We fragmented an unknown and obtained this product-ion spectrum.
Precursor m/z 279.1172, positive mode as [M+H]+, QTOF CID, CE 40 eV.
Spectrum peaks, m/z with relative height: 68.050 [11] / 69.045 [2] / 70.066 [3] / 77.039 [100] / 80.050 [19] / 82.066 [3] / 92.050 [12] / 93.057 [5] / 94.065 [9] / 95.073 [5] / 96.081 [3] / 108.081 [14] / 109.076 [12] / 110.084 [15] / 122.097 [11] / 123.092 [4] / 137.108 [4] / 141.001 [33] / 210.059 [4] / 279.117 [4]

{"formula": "C14H18N2O2S", "smiles": "O=S(=O)(c1ccccc1)N1CCC(N2CC=CC2)C1"}
